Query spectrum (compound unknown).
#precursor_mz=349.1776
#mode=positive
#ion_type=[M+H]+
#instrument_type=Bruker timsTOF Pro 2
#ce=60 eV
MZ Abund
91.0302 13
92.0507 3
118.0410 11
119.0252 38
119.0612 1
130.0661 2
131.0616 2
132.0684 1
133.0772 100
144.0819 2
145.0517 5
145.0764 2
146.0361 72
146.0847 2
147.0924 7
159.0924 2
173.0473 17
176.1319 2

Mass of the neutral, [M+H]+ basis: 349.1776 - 1.0073 = 348.1703 Da
There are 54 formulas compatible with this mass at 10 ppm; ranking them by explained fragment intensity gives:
C19H20N6O +1.3 ppm, 100%
C16H21FN6O2 -1.9 ppm, 100%
C17H25N4O2P -3.4 ppm, 100%
C18H25ClN4O -3.9 ppm, 100%
C11H22ClFN10 +0.5 ppm, 91%
Fragment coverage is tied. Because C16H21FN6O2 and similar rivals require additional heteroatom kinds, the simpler C19H20N6O is chosen (+1.3 ppm; RDBE 13).
Candidate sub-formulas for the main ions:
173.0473 C8H5N4O+, loss of C11H16N2
147.0924 C9H11N2+, loss of C10H10N4O
145.0517 C7H5N4+, loss of C12H16N2O
133.0772 C8H9N2+, loss of C11H12N4O
119.0252 C6H3N2O+, loss of C13H18N4
91.0302 C5H3N2+, loss of C14H18N4O
All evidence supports C19H20N6O with the connectivity CC1CN(C)c2ccccc2N(C(=O)c2ccc(-n3cncn3)nc2)C1.
Similar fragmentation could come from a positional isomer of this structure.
